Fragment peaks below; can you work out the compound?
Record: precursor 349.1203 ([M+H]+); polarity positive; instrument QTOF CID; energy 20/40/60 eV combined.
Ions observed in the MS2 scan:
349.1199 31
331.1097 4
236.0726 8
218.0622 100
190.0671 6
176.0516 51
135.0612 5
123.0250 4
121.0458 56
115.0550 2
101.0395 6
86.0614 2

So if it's [M+H]+, the molecule itself is 349.1203 - 1.0073 = 348.1130 Da.
Taking C17H17FN2O5 from the 94 candidates at 10 ppm (+2.5 ppm error, RDBE 10).
Annotated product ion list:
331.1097 C17H16FN2O4+, loss of water (H2O)
218.0622 C12H9FNO2+, loss of C5H9NO3
190.0671 C11H9FNO+, loss of C6H9NO4
176.0516 C10H7FNO+, loss of C7H11NO4
Putative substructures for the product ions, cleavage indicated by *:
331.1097 *C(=O)C1COCCN1C(=O)CCc1ncc(-c2ccccc2F)o1
218.0622 *C(=O)CCc1ncc(-c2ccccc2F)o1
190.0671 *CCc1ncc(-c2ccccc2F)o1
176.0516 *Cc1ncc(-c2ccccc2F)o1
Spectrum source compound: O=C(O)C1COCCN1C(=O)CCc1ncc(-c2ccccc2F)o1, C17H17FN2O5.
